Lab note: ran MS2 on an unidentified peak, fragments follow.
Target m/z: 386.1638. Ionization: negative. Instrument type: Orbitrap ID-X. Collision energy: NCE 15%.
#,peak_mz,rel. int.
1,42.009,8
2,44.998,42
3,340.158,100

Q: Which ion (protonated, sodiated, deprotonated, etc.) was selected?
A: [M+HCOO]-
Q: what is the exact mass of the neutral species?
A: 341.1652
Q: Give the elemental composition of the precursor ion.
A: C19H21FN5O3-
Q: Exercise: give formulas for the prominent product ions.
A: 340.158 C18H19FN5O-
Q: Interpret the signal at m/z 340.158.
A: C18H19FN5O-
Q: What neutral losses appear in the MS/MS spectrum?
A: CH2O2 (formic acid from the adduct) to 340.158
Q: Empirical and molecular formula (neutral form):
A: C18H20FN5O
Q: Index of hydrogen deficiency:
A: 11
Q: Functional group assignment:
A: benzene ring; aryl fluoride
Q: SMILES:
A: CCCn1nnnc1NCc1ccccc1OCc1ccc(F)cc1
